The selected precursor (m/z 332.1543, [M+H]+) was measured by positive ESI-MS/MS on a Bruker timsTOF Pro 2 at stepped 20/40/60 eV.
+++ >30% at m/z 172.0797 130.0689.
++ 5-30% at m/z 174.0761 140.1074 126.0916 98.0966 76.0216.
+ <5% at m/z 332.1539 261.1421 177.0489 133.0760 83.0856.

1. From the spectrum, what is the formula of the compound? C16H21N5OS
2. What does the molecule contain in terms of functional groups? amide; thioether; benzene ring
3. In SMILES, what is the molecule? Cc1cccc(-n2nnnc2SCC(=O)N2CCCCCC2)c1
